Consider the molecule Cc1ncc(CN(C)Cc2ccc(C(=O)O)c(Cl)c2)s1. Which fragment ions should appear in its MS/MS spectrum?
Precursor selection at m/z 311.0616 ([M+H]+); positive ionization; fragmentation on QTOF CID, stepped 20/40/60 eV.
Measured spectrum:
x=112.0219, y=100;
x=169.0053, y=39;
x=141.0106, y=35;
x=311.0619, y=19;
x=293.0514, y=18;
x=212.0477, y=16;
x=100.0220, y=15;
x=70.9956, y=10
